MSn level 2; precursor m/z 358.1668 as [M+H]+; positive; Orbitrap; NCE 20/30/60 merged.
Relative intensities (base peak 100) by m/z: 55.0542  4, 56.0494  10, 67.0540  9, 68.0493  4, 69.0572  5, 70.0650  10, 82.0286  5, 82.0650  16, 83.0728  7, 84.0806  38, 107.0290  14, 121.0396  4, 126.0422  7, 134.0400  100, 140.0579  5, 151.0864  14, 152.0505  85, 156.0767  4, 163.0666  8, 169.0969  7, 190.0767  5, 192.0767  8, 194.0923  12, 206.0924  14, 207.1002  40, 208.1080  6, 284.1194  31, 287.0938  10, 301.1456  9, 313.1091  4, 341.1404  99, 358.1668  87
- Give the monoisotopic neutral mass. 357.1601
- Which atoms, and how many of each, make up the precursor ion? C18H21FN5O2+
- Product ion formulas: 341.1404 C18H18FN4O2+; 284.1194 C16H15FN3O+; 207.1002 C10H13N3O2+; 134.0400 C8H5FN+; 84.0806 C5H10N+
- Annotation, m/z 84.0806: C5H10N+
- Which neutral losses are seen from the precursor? H3N (ammonia) to 341.1404
- Which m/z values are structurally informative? 84.0806 = tetrahydropyridinium (piperidine type)
- What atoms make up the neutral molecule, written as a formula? C18H20FN5O2
- Ring/double-bond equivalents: 11
- What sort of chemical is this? Benzene and substituted derivatives / Benzonitriles
- Contained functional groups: primary amine, aniline nitrogen, nitrile, benzene ring, piperidine, pyrimidine, aryl fluoride
- Identify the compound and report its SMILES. Cn1c(=O)cc(N2CCCC(N)C2)n(Cc2cc(F)ccc2C#N)c1=O
- Substance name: Trelagliptin
